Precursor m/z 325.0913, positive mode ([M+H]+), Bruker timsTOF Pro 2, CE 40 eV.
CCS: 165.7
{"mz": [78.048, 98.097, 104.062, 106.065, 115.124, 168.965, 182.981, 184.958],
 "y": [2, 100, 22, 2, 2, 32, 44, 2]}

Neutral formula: C15H21BrN2O. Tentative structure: CC1CC(N)CCN1C(=O)CCc1ccc(Br)cc1.
